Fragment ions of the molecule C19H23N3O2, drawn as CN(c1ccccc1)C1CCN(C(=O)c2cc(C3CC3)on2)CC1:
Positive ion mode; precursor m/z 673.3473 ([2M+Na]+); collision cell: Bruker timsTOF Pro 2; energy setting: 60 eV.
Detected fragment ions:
[
191.1085; 17
189.1010; 100 <C9H14N2NaO+>
146.0976; 21 <C10H12N+>
105.0673; 21
]
Ion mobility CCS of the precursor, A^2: 285.6
